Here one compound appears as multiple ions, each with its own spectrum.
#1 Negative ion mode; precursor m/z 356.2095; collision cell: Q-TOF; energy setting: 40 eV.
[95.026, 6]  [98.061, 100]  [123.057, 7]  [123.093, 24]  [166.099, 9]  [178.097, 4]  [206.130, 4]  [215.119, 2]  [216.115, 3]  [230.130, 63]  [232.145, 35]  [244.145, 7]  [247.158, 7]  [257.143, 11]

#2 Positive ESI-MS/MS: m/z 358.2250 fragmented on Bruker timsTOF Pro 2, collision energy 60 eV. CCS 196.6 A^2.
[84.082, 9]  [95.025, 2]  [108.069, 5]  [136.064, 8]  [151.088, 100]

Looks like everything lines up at 357.2168 from 356.2095 as [M-H]-, 357.2177 from 358.2250 as [M+H]+ neutral.
Question: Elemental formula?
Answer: C19H27N5O2
Question: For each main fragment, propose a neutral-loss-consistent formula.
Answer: from the [M-H]- precursor, 232.145 C13H18N3O-, 166.099 C8H12N3O-, 123.093 C7H11N2-, 123.057 C6H7N2O-, 98.061 C5H8NO-
Question: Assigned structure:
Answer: CC(C)(C)c1cc(C(=O)N2CCCCC2c2nnc(C3CCC3)o2)[nH]n1
